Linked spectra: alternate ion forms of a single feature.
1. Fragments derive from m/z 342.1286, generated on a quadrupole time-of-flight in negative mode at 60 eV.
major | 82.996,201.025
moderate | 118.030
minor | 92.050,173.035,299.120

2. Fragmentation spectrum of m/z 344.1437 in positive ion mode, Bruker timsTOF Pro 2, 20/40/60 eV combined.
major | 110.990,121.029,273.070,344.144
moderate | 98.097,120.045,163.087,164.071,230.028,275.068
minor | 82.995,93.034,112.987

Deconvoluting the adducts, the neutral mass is 343.1359 from 342.1286 as [M-H]-; 343.1364 from 344.1437 as [M+H]+.
1. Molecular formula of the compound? C18H21N3O2S
2. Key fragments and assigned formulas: from the [M-H]- precursor, 201.025 C11H7NOS-; 173.035 C9H5N2O2-; 118.030 C7H4NO-; 92.050 C6H6N-; 82.996 C4H3S-
3. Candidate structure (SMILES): O=C(NCCN1CCCC1)c1ccc(NC(=O)c2ccsc2)cc1
